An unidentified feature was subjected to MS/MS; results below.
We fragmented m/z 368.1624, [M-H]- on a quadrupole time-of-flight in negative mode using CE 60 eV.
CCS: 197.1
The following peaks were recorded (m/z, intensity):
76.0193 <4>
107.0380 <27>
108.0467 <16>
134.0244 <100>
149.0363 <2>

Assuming [M-H]-, subtracting the adduct gives 368.1624 + 1.0073 = 369.1697 Da for the neutral.
10 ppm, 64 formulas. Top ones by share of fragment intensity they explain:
C13H23N9O2S +0.4 ppm, 100%
C17H24FN3O5 -0.9 ppm, 100%
C20H23N3O4 +2.2 ppm, 100%
C18H28NO5P -2.3 ppm, 100%
Fragment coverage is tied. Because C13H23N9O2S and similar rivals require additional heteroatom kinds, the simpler C20H23N3O4 is chosen (+2.2 ppm; RDBE 11).
Reading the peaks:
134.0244 C7H4NO2-, loss of C13H18N2O2
108.0467 C6H6NO-, loss of C14H16N2O3
107.0380 C6H5NO-, loss of C14H17N2O3
76.0193 C5H2N-, loss of C15H20N2O4
Which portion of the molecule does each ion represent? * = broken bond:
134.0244 *C(=O)c1ccc(OC)nc1
108.0467 *c1ccc(OC)nc1
107.0380 *c1ccc(OC)nc1
76.0193 *c1ccc(*)nc1
Note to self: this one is COc1ccc(C(=O)N2CCC(C(=O)Nc3ccccc3OC)CC2)cn1, C20H23N3O4.
